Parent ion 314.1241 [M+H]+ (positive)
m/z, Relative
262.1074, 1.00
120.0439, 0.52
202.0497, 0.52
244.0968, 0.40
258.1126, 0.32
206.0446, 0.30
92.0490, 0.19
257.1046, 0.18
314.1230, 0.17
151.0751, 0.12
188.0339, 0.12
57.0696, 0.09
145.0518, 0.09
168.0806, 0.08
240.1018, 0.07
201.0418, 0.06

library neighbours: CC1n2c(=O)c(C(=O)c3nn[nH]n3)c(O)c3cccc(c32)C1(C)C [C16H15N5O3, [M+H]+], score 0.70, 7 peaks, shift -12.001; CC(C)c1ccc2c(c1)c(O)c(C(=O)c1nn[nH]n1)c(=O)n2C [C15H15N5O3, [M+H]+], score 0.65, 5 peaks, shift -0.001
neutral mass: 313.1175
candidate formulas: C15H23NO2S2 (-0.6 ppm), C15H15N5O3 (-2.1 ppm), C8H21ClN7O2P (-4.7 ppm); 19 CHNOPSFCl formulas within 5 ppm
formula: C15H15N5O3
smiles: CCCCn1c(=O)c(C(=O)c2nn[nH]n2)c(O)c2ccccc21
name: 1-butyl-4-hydroxy-3-(1H-tetraazol-5-ylcarbonyl)-2(1H)-quinolinone
instrument: Orbitrap ID-X
collision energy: NCE 20/30/60 merged
